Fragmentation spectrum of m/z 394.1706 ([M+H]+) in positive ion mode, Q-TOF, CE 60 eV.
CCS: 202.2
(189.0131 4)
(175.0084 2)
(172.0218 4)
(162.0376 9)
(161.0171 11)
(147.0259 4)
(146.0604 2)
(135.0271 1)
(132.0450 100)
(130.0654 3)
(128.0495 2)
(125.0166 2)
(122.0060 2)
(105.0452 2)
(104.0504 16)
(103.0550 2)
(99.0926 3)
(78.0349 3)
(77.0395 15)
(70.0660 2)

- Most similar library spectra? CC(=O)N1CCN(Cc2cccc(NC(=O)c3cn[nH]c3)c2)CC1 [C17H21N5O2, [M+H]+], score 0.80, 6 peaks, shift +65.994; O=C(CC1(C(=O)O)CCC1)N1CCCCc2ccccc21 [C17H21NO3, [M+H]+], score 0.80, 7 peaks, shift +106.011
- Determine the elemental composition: C21H23N5OS
- Which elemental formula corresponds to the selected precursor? C21H24N5OS+
- Which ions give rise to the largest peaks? 132.0450 C8H6NO+, 104.0504 C7H6N+, 77.0395 C6H5+
- Molecular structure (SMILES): CN1CCN(Cc2cccc(NC(=O)c3cnc(-c4ccncc4)s3)c2)CC1
- Compound: N-{3-[(4-methylpiperazin-1-yl)methyl]phenyl}-2-(pyridin-4-yl)-1,3-thiazole-5-carboxamide
